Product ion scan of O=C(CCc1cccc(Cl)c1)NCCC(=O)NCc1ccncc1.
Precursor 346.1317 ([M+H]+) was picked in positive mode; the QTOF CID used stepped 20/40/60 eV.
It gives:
346.132 100 C18H21ClN3O2+
238.064 35 C12H13ClNO2+
196.053 6 C10H11ClNO+
180.114 35
167.027 17 C9H8ClO+
163.088 18
151.088 7
145.077 3 C9H9N2+
139.032 32 C8H8Cl+
133.077 4 C8H9N2+
125.016 8 C7H6Cl+
109.077 45 C6H9N2+
108.069 9 C6H8N2+
103.055 16 C8H7+
92.050 17 C6H6N+
80.050 9 C5H6N+
